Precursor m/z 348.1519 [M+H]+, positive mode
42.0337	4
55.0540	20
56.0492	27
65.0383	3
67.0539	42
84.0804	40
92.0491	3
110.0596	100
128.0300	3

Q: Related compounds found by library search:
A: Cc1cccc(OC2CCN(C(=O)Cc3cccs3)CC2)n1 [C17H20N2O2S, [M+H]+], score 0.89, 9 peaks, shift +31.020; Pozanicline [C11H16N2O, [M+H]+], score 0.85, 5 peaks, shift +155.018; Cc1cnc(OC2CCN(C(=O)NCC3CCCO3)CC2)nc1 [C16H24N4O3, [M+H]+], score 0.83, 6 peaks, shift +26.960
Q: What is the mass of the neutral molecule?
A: 347.1445
Q: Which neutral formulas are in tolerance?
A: C18H19F2N3O2 (+0.3 ppm), C19H23FNO2P (-1.2 ppm), C13H17N9O3 (-2.3 ppm), C14H26N3O3PS (+4.0 ppm), C13H19F6N3O (+4.0 ppm); 31 CHNOPSFCl formulas within 5 ppm
Q: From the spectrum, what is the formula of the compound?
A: C18H19F2N3O2
Q: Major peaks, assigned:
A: 110.0596 C6H8NO+; 84.0804 C5H10N+; 67.0539 C5H7+
Q: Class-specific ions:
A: 84.0804 = tetrahydropyridinium (piperidine type)
Q: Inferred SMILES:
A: Cc1cccc(OC2CCN(C(=O)Nc3c(F)cccc3F)CC2)n1
Q: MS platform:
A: Orbitrap ID-X
Q: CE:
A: NCE 60%
